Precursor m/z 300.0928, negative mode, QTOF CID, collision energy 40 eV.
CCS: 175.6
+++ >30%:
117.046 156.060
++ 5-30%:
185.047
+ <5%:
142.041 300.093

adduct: [M-H]-
neutral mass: 301.0997
candidate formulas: C8H14F3N5O4 (+1.0 ppm), C14H15N5OS (+1.1 ppm), C10H17F2NO7 (+9.2 ppm); 35 CHNOPSFCl formulas within 10 ppm
formula: C14H15N5OS
smiles: CC(C)(C)c1nsc(NC(=O)c2ccc3[nH]cnc3c2)n1
name: N-(3-tert-butyl-1,2,4-thiadiazol-5-yl)-1H-1,3-benzodiazole-5-carboxamide
